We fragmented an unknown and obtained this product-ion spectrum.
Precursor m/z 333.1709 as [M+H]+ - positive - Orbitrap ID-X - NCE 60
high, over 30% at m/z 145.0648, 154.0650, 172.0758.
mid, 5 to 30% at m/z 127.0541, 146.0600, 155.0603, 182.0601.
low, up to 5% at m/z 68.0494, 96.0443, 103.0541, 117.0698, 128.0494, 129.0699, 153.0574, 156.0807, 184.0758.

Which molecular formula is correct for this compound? C20H20N4O. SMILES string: Cc1cnn(C2CCN(C(=O)c3cncc(-c4ccccc4)c3)C2)c1.
